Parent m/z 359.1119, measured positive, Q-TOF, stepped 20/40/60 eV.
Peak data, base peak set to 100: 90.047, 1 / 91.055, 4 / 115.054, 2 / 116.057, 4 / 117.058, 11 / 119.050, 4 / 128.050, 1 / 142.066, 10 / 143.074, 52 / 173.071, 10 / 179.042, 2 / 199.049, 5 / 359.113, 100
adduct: [M+H]+
precursor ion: C18H14F3N4O+
fragments: 199.049 C9H6F3N2+; 173.071 C10H9N2O+; 91.055 C7H7+
formula: C18H13F3N4O
smiles: Cc1ccc(-c2nc(Cn3c(C(F)(F)F)nc4ccccc43)no2)cc1
